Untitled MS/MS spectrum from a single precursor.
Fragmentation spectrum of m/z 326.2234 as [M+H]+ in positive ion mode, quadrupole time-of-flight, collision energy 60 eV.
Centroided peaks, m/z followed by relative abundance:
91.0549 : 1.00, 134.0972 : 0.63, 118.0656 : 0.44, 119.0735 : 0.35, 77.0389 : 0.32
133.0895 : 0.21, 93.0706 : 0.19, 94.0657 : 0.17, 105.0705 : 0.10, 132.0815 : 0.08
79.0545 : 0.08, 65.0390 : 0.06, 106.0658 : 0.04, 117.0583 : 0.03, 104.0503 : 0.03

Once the [M+H]+ adduct is accounted for, M = 326.2234 - 1.0073 = 325.2161 Da.
Searched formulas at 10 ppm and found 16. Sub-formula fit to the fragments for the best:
C17H28FN3O2 -1.3 ppm, 100%
C20H27N3O +2.2 ppm, 100%
C13H24FN9 +6.9 ppm, 100%
Both C20H27N3O and C13H24FN9 account for the product ions equally. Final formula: C20H27N3O (+2.2 ppm, RDBE 9).
So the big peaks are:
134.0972 C9H12N+, loss of C11H16N2O
119.0735 C8H9N+, loss of C12H19N2O
118.0656 C8H8N+, loss of C12H20N2O
91.0549 C7H7+, loss of C13H21N3O; benzyl/tropylium
77.0389 C6H5+, loss of C14H23N3O; phenyl
Structural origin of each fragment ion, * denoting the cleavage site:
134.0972 *Cc1cccc(N(C)C)c1
77.0389 *c1cccc(*)c1
Final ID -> Cc1ccc(NC(=O)CN(C)Cc2cccc(N(C)C)c2)c(C)c1 | C20H27N3O
